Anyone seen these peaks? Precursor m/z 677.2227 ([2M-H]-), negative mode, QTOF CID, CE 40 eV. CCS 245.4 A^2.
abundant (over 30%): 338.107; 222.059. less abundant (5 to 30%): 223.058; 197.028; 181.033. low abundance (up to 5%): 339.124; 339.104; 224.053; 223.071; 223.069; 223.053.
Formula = C16H21NO5S
Fragments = 338.107 C16H20NO5S-; 222.059 C11H12NO2S-; 181.033 C9H9O2S-
Smiles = CC1(C)CN(S(=O)(=O)c2ccc(C3CC3)cc2)C(C(=O)O)CO1
